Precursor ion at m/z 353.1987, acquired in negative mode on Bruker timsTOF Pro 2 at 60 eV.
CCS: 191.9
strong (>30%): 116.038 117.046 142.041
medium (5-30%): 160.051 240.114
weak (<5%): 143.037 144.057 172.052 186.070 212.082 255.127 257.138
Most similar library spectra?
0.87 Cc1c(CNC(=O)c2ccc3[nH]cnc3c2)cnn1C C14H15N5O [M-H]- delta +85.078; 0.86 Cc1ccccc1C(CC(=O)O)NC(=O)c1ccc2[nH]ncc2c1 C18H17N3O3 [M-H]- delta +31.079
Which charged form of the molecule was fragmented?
[M-H]-
Molecule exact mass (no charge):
354.2056
Formula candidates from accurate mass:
C17H35FO2S2 (-0.8 ppm), C20H26N4O2 (+1.1 ppm), C20H34OS2 (+2.5 ppm); 39 CHNOPSFCl formulas within 10 ppm
Top-ranked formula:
C20H26N4O2
Precursor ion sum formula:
C20H25N4O2-
Fragment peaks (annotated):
240.114 C14H14N3O-; 212.082 C12H10N3O-; 172.052 C9H6N3O-; 160.051 C8H6N3O-; 142.041 C8H4N3-; 117.046 C7H5N2-; 116.038 C7H4N2-
Please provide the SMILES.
CC1(CC(=O)NC2CCCCC2NC(=O)c2cnc3cc[nH]c3c2)CC1
